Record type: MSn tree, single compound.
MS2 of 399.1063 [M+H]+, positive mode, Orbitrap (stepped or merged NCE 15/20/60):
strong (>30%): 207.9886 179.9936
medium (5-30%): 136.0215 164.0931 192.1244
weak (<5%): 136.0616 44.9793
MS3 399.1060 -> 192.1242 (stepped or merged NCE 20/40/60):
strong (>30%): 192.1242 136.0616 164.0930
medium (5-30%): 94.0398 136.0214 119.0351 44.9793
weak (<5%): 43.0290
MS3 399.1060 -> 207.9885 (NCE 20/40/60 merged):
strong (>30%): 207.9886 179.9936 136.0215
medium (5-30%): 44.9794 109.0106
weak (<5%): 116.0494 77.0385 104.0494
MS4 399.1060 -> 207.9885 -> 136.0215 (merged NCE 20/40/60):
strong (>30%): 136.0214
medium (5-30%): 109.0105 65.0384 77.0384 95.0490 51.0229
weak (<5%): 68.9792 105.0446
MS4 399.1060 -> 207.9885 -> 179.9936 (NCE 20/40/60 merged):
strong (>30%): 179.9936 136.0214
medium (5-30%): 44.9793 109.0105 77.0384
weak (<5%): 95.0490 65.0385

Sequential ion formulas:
C18H19N6OS2+ -(C9H5NOS2)-> C9H14N5+
C18H19N6OS2+ -(C9H13N5)-> C9H6NOS2+ -(C2OS)-> C7H6NS+
C18H19N6OS2+ -(C9H13N5)-> C9H6NOS2+ -(CO)-> C8H6NS2+
formula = C18H18N6OS2
smiles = c12ccccc1nc(SCC(=O)Nc1nc(N(CC)CC)ncc1C#N)s2
